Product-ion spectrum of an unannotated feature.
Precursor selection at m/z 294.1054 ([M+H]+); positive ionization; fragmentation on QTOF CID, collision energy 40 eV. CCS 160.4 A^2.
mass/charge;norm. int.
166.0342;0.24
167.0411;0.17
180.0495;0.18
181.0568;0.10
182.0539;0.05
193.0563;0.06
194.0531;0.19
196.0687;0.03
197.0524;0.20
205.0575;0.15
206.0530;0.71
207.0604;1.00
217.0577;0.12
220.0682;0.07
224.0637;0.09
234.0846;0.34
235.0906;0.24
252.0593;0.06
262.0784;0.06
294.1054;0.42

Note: [M+H]+ assumed; M = 294.1054 - 1.0073 = 293.0981 Da.
The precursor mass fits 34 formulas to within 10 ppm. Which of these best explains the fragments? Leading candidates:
C9H19N5O2S2 +0.4 ppm, 86%
C14H13F2N3O2 +1.8 ppm, 93%
C11H20ClN3O2S +5.6 ppm, 75%
C9H16FN5O3S +8.0 ppm, 91%
The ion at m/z 252.0593 discriminates the candidates: C14H13F2N3O2 gives C11H8F2N3O2+, while C9H16FN5O3S offers no subformula.
Best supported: C14H13F2N3O2, mass error +1.8 ppm, RDBE 9.
Here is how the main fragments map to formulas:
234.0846 C12H10F2N3+, loss of C2H4O2
217.0577 C12H7F2N2+, loss of C2H7NO2
206.0530 C10H6F2N3+, loss of C4H8O2
205.0575 C11H7F2N2+, loss of C3H7NO2
194.0531 C9H6F2N3+, loss of C5H8O2
167.0411 C8H5F2N2+, loss of C6H9NO2
166.0342 C8H4F2N2+, loss of C6H10NO2
Observed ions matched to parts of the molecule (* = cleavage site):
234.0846 *C1CCCN1c1ncnc2cc(F)c(F)cc12
206.0530 *CCN(*)c1ncnc2cc(F)c(F)cc12
194.0531 *CN(*)c1ncnc2cc(F)c(F)cc12
167.0411 *c1ncnc2cc(F)c(F)cc12
The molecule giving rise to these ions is c1nc(N2CCCC2C(=O)OC)c2cc(F)c(F)cc2n1 (C14H13F2N3O2).
